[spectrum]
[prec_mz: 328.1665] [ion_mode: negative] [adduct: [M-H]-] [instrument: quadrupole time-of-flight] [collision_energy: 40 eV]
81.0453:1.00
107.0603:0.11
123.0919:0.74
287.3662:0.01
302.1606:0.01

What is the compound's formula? C18H23N3O3
Inferred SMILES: CCC(NC(=O)c1cnn(C(C)C)c1C)(C(=O)O)c1ccccc1
